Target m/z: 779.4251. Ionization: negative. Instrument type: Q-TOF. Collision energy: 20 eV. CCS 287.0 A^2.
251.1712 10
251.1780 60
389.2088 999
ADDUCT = [2M-H]-
FORMULA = C21H30N2O5
SMILES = CC(C)(C)C(=O)N1CCC(C(=O)NC(C)(COc2ccccc2)C(=O)O)CC1
NAME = 2-{[1-(2,2-dimethylpropanoyl)piperidin-4-yl]formamido}-2-methyl-3-phenoxypropanoic acid
